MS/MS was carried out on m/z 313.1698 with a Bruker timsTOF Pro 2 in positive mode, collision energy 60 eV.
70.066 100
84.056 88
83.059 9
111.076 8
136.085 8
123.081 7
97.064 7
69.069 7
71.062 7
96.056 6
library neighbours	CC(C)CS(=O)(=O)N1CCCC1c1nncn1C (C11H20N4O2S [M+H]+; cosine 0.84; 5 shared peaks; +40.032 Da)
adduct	[M+H]+
candidate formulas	C14H24N4O2S (+1.7 ppm), C13H29ClN2O2S (-4.2 ppm), C11H23ClF2N6 (-5.0 ppm), C13H28O6S (+6.0 ppm), C11H28N4O2S2 (-9.1 ppm); 29 CHNOPSFCl formulas within 10 ppm
formula	C14H24N4O2S
groups	sulfonamide; pyrrolidine
smiles	Cn1cnnc1C1CCCN1S(=O)(=O)CCC1CCCC1
